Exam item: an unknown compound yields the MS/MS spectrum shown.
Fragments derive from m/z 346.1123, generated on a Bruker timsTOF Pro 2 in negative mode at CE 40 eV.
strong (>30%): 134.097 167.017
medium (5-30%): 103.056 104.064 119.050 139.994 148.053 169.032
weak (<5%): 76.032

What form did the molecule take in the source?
[M-H]-
Neutral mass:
347.1191
What's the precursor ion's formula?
C18H20NO4S-
Give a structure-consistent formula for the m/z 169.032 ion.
C8H9O2S-
Which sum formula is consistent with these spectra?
C18H21NO4S
Functional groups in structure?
carboxylic acid, aniline nitrogen, sulfonamide, benzene ring
Structure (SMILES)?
Cc1ccc(C)c(N(C)S(=O)(=O)c2ccc(CCC(=O)O)cc2)c1
